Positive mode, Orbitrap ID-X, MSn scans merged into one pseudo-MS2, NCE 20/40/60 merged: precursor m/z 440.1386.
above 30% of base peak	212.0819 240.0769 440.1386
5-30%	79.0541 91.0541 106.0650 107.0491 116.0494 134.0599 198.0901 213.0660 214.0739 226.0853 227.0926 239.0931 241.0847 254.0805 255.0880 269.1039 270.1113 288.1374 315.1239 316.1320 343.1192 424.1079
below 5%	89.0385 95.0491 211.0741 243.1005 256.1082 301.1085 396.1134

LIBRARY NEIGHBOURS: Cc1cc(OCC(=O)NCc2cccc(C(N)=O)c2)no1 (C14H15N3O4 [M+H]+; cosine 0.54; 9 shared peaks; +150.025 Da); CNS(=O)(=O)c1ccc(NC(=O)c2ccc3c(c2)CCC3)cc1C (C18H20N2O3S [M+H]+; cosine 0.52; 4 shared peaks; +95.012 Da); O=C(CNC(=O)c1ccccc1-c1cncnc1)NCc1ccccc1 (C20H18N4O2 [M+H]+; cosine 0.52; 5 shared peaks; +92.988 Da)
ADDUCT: [M+H]+
NEUTRAL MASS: 439.1314
FORMULA: C21H21N5O4S
PRECURSOR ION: C21H22N5O4S+
SMILES: COc1ccc(-c2cnc3ccc(NCc4ccc(S(N)(=O)=O)cc4)nn23)cc1OC
NAME: IRAK inhibitor 3
